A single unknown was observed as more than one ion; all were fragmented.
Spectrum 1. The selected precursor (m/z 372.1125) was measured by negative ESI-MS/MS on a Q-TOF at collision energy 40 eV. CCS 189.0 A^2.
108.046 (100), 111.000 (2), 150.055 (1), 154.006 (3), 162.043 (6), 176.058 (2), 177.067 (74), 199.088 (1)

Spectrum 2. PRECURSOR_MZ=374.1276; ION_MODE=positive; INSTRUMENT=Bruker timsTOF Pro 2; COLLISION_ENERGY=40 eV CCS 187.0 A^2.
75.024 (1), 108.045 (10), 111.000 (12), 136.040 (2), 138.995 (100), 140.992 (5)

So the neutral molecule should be 373.1198 from 372.1125 as [M-H]-; 373.1203 from 374.1276 as [M+H]+.
Q: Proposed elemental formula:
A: C19H20ClN3O3
Q: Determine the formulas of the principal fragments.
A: from the [M+H]+ precursor, 138.995 C7H4ClO+; 111.000 C6H4Cl+; 108.045 C6H6NO+
Q: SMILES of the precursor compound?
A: Cc1cc(O)nc(C(=O)N2CCCN(C(=O)c3ccc(Cl)cc3)CC2)c1
Q: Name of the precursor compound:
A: 6-[4-(4-chlorobenzoyl)-1,4-diazepane-1-carbonyl]-4-methylpyridin-2-ol
